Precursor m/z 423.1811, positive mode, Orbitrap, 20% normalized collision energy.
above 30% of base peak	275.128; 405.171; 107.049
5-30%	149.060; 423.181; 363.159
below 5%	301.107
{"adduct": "[M+H]+", "neutral_mass": "422.1729", "precursor_ion": "C25H27O6+", "fragments": "405.171 C25H25O5+, 275.128 C16H19O4+, 149.060 C9H9O2+", "neutral_losses": "H2O (water) to 405.171", "formula": "C25H26O6", "rdbe": "13", "class": "Benzopyrans / 1-benzopyrans", "np_class": "Shikimates and Phenylpropanoids > Coumarins > Pyranocoumarins", "groups": "carboxylic acid; ketone; phenol; benzene ring", "name": "3-[(7S,8S)-5-hydroxy-2,2,7,8-tetramethyl-6-oxo-7,8-dihydropyrano[3,2-g]chromen-10-yl]-3-phenylpropanoic acid", "smiles": "CC1Oc2c(c(O)c3c(c2C(CC(=O)O)c2ccccc2)OC(C)(C)C=C3)C(=O)C1C", "reported_from": "Calophyllum polyanthum, Calophyllum membranaceum, Calophyllum chapelieri, Calophyllum calaba and others"}
